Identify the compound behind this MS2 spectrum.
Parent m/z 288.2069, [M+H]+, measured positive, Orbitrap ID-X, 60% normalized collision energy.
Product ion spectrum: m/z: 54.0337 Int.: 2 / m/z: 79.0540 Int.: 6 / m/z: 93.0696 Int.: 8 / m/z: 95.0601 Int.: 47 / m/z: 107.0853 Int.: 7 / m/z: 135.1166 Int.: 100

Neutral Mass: 287.1998
Precursor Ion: C17H26N3O+
Fragments: 135.1166 C10H15+; 107.0853 C8H11+; 95.0601 C5H7N2+; 93.0696 C7H9+; 79.0540 C6H7+
Formula: C17H25N3O
Rdbe: 7
Groups: amide, imidazole
Smiles: C(c1nccn1C)N(C)C(=O)C12CC3CC(CC(C3)C1)C2
